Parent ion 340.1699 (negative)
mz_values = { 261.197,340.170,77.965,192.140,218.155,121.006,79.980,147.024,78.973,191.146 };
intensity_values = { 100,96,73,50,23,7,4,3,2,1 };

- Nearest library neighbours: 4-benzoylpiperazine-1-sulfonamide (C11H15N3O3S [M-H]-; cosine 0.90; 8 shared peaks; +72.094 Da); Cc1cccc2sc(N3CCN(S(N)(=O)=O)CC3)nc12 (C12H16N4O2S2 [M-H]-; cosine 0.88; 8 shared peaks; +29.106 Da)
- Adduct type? [M-H]-
- State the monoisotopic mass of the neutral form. 341.1773
- Deduce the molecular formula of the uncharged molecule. C16H27N3O3S
- Ion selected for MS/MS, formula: C16H26N3O3S-
- Annotation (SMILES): CC12CC3CC(C1)CC(C(=O)N1CCN(S(N)(=O)=O)CC1)(C3)C2
- Instrument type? Bruker timsTOF Pro 2
- Energy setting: 40 eV
- CCS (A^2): 191.4
